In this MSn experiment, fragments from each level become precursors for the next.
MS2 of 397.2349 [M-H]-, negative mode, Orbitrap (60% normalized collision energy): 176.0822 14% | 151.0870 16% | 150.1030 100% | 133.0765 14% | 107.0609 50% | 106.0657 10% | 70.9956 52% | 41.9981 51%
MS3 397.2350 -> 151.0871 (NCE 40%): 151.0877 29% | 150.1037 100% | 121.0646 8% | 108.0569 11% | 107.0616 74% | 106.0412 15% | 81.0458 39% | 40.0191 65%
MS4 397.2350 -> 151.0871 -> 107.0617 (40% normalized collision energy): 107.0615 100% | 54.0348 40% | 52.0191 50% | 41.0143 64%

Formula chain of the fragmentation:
C21H29N6O2- -(C13H18N4O)-> C8H11N2O- -(C2H4O)-> C6H7N2-
FORMULA	C21H30N6O2
SMILES	Cc1cc(N2CCN(C(=O)c3n[nH]c4c3CC(C)OC4C)CC2)nc(C(C)C)n1
